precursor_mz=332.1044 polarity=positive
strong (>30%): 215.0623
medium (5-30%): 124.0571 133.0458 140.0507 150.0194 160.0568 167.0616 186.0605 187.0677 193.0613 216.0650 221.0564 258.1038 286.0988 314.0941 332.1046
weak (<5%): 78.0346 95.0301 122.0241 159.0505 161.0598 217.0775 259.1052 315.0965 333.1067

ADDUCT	[M+H]+
FORMULA	C16H14FN3O4
PRECURSOR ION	C16H15FN3O4+
FRAGMENTS	314.0941 C16H13FN3O3+; 286.0988 C15H13FN3O2+; 258.1038 C14H13FN3O+; 221.0564 C10H9N2O4+; 193.0613 C9H9N2O3+; 167.0616 C8H8FN2O+; 140.0507 C7H7FNO+; 124.0571 C7H7FN+
GROUPS	carboxylic acid, amide, benzene ring, pyridine, aryl fluoride
SMILES	C(=O)(O)c1ccc(C(=O)N(C)CC(=O)Nc2cccc(F)c2)cn1
NAME	5-({[(3-fluorophenyl)carbamoyl]methyl}(methyl)carbamoyl)pyridine-2-carboxylic acid
INSTRUMENT	Bruker timsTOF Pro 2
COLLISION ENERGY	stepped 20/40/60 eV
CCS	183.9
